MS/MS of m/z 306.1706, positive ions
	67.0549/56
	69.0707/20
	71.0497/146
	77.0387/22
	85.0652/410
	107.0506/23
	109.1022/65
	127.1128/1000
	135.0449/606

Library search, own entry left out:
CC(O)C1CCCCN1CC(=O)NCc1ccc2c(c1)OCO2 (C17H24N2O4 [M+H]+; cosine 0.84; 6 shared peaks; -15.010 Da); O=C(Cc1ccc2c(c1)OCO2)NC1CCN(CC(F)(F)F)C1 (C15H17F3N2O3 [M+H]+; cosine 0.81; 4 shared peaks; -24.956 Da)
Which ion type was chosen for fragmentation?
[M+H]+
Which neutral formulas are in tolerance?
C17H23NO4 (+2.0 ppm), C15H25F2NOS (+2.7 ppm), C15H20FN5O (-6.1 ppm), C10H20FN7O3 (+7.1 ppm), C14H27NO4S (-9.0 ppm); 18 CHNOPSFCl formulas within 10 ppm
Candidate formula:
C17H23NO4
What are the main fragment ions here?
135.0449 C8H7O2+, 127.1128 C8H15O+, 109.1022 C8H13+, 85.0652 C5H9O+, 71.0497 C4H7O+, 67.0549 C5H7+
Which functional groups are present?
carboxylic acid, amide, benzene ring
Structure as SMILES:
CC(C)(C(=O)NCc1cccc(C(=O)O)c1)C1CCCCO1
MS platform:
Bruker timsTOF Pro 2
Energy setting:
40 eV
CCS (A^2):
173.8
